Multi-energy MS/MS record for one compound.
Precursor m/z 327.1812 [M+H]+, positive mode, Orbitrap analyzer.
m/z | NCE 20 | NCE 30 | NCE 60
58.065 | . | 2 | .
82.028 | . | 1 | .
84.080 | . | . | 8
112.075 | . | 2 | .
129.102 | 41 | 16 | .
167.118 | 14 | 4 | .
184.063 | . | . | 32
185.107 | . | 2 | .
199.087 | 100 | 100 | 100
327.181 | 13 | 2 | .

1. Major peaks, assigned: 199.087 C12H11N2O+; 184.063 C11H8N2O+; 129.102 C6H13N2O+
2. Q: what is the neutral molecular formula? C18H22N4O2
3. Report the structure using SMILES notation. CCc1cc(NC(=O)N2CCCC(C(N)=O)C2)c2ccccc2n1
